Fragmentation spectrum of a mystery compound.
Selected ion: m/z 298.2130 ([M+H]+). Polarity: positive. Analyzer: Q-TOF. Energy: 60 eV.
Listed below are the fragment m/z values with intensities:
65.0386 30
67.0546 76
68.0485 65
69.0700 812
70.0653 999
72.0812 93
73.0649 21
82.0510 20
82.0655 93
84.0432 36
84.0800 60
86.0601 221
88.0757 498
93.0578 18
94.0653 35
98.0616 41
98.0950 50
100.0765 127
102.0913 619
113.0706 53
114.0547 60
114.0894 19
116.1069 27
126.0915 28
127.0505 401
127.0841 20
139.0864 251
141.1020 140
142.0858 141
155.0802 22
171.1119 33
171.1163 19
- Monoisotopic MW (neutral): 297.2052
- Proposed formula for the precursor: C15H28N3O3+
- Peak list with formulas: 142.0858 C7H12NO2+, 139.0864 C7H11N2O+, 127.0505 C5H7N2O2+, 102.0913 C5H12NO+, 88.0757 C4H10NO+, 86.0601 C4H8NO+, 70.0653 C4H8N+, 69.0700 C5H9+
- How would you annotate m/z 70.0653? C4H8N+
- Neutral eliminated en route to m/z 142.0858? C8H16N2O
- From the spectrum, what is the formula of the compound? C15H27N3O3
- double_bond_equivalents: 4
- Please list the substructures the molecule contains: lactam; methoxy; urea
- Deduced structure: N1(C(=O)N(C)C2CCCC2)CCCN(CCOC)C(=O)C1
